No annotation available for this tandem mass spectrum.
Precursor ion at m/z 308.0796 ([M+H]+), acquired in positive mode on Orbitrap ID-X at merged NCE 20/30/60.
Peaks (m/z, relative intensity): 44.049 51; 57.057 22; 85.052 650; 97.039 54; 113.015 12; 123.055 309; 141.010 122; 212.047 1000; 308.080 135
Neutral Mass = 307.0724
Precursor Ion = C14H15ClN3O3+
Fragments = 212.047 C10H11ClNO2+; 141.010 C7H6ClO+; 123.055 C6H7N2O+; 97.039 C4H5N2O+; 85.052 C4H7NO+; 44.049 C2H6N+
Formula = C14H14ClN3O3
Rdbe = 9
Smiles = N(CCn1ncccc1=O)C(=O)COc1ccc(Cl)cc1
